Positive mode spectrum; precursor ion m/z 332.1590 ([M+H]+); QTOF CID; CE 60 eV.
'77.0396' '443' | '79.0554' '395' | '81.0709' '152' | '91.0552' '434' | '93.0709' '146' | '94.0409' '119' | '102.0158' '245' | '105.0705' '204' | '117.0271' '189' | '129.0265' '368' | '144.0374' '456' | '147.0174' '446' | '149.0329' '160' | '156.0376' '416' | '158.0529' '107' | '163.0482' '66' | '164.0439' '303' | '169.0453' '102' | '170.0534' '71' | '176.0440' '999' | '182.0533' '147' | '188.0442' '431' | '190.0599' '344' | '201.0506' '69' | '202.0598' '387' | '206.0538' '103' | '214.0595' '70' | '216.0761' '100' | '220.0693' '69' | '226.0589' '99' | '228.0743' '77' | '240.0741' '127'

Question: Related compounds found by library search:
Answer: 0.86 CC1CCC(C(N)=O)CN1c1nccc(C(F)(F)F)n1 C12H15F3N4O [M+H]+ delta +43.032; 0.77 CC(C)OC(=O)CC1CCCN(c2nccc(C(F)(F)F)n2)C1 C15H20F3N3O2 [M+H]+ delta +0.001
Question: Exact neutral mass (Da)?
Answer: 331.1508
Question: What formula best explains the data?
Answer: C15H20F3N3O2
Question: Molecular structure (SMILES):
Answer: OCC1CCC2(CCOCC2)CN1c1nccc(C(F)(F)F)n1
